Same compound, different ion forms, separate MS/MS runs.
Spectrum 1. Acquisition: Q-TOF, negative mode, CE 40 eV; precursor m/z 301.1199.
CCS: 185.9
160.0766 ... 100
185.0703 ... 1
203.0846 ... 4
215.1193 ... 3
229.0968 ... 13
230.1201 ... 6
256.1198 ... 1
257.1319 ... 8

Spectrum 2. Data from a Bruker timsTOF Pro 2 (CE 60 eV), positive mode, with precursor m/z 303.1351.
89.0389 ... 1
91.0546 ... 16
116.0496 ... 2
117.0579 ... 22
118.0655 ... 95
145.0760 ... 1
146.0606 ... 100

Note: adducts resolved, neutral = 302.1272 from 301.1199 as [M-H]-, 302.1278 from 303.1351 as [M+H]+.
1. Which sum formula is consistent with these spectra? C16H18N2O4
2. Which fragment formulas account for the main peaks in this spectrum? from the [M-H]- precursor, 257.1319 C15H17N2O2-, 230.1201 C14H16NO2-, 160.0766 C10H10NO-
3. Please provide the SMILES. CC(=O)N1CCc2cc(C(=O)NC3CC(C(=O)O)C3)ccc21
